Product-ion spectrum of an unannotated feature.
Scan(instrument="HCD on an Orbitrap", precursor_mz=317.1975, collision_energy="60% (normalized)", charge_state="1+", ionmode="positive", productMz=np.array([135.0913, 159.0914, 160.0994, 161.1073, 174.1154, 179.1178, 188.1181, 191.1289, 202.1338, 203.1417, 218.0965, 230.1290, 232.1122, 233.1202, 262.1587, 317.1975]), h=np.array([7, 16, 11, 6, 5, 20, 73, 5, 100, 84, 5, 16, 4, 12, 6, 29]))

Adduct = [M+H]+
Formula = C17H24N4O2
Smiles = CN(CC(=O)N1CCOCC1)c1nc(C2CC2)nc2c1CCC2
